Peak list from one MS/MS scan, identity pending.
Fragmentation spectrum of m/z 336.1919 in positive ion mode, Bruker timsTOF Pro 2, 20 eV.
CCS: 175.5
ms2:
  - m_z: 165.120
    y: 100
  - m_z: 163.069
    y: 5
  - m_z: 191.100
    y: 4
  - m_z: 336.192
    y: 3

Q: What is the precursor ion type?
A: [M+H]+
Q: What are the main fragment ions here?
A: 191.100 C8H13F2N2O+, 165.120 C7H15F2N2+, 163.069 C6H9F2N2O+
Q: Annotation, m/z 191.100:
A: C8H13F2N2O+
Q: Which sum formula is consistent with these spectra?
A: C15H27F2N3OS
Q: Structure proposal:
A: CCSC1CCC(NC(=O)N2CCCN(CC(F)F)CC2)C1
Q: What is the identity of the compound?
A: 4-(2,2-difluoroethyl)-N-[3-(ethylsulfanyl)cyclopentyl]-1,4-diazepane-1-carboxamide
